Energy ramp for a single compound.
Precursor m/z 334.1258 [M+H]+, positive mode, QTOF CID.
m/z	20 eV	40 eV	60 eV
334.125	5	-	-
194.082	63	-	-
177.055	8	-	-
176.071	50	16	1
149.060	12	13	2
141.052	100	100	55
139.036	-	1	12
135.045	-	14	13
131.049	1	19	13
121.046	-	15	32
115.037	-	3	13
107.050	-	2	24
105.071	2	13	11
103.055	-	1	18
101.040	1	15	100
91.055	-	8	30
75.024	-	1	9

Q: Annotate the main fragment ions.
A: 194.082 C10H12NO3+; 149.060 C9H9O2+; 141.052 C8H7F2+; 139.036 C8H5F2+; 135.045 C8H7O2+; 131.049 C9H7O+; 115.037 C6H5F2+
Q: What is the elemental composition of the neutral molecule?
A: C18H17F2NO3
Q: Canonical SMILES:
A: CC(NC(=O)CCc1ccc(C(=O)O)cc1)c1ccc(F)c(F)c1
